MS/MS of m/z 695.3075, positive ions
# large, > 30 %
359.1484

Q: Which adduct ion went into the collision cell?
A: [2M+Na]+
Q: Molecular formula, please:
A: C19H20N4O2
Q: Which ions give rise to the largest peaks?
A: 359.1484 C19H20N4NaO2+
Q: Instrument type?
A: Bruker timsTOF Pro 2
Q: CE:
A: 40 eV
Q: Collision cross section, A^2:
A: 255.1
